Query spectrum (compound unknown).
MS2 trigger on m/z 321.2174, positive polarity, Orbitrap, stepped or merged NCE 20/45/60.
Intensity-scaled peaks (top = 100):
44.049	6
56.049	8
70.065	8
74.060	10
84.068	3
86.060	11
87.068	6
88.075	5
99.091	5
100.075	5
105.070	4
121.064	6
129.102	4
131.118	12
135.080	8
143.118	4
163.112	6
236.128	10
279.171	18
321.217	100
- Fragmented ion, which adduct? [M+H]+
- What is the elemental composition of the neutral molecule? C18H28N2O3
- Structural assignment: Cc1ccc(C(C)C)c(OCC(=O)N2CCN(CCO)CC2)c1
